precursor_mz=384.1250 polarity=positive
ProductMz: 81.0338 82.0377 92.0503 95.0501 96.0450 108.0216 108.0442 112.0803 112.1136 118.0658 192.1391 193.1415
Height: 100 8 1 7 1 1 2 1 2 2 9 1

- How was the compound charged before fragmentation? [M+Na]+
- Deduce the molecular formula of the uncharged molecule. C19H23NO4S
- Exercise: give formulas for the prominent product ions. 192.1391 C12H18NO+, 95.0501 C6H7O+, 81.0338 C5H5O+
- 2D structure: C1CCCCCCN1C(=O)c1ccc(CS(=O)(=O)c2ccccc2)o1
- Compound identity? 1-{5-[(benzenesulfonyl)methyl]furan-2-carbonyl}azocane
- Instrument: Bruker timsTOF Pro 2
- Collision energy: 60 eV
- CCS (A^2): 192.4
